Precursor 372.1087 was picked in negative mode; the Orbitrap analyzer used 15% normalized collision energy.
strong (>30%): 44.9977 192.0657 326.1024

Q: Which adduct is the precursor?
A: [M+HCOO]-
Q: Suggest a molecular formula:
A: C18H17NO5
Q: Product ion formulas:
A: 326.1024 C18H16NO5-, 192.0657 C10H10NO3-
Q: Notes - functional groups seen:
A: amide; alcohol; methoxy; benzene ring; furan
Q: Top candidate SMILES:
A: COc1cccc(C(=O)NCC(O)c2ccc(-c3ccco3)o2)c1
